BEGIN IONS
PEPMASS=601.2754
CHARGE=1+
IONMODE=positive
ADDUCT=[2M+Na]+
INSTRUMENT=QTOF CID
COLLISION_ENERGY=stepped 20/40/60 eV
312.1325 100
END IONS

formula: C15H19N3O3
precursor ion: C30H38N6NaO6+
